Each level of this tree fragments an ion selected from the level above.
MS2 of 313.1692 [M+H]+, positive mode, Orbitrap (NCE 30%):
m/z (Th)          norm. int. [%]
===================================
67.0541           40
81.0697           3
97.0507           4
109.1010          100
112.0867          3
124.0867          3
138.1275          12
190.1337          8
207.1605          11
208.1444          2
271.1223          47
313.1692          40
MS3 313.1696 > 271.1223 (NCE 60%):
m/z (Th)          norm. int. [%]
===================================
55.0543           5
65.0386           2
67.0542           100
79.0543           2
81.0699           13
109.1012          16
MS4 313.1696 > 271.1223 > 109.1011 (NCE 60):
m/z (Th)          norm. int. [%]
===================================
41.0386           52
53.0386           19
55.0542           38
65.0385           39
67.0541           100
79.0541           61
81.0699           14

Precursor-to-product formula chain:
C14H25N4O2S+ -(C3H6)-> C11H19N4O2S+ -(C3H6N4O2S)-> C8H13+
formula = C14H24N4O2S
smiles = CC(C)n1ncnc1CNS(=O)(=O)CC12CCC(CC1)C2
